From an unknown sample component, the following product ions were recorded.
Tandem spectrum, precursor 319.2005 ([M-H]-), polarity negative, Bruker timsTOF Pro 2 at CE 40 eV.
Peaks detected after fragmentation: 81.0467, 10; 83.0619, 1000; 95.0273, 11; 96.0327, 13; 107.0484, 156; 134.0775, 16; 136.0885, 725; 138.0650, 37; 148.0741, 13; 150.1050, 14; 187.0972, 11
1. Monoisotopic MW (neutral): 320.2073
2. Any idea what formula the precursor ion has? C14H23N8O-
3. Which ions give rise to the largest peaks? 136.0885 C7H10N3-
4. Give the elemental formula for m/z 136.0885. C7H10N3-
5. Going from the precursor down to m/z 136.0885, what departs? C7H13N5O
6. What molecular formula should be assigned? C14H24N8O
7. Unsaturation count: 7
8. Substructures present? tertiary amine, morpholine
9. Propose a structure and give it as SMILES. CCCc1n[nH]c(C2CN(Cc3nnnn3CCC)CCO2)n1
10. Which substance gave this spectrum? 4-[(1-propyl-1H-1,2,3,4-tetrazol-5-yl)methyl]-2-(3-propyl-1H-1,2,4-triazol-5-yl)morpholine
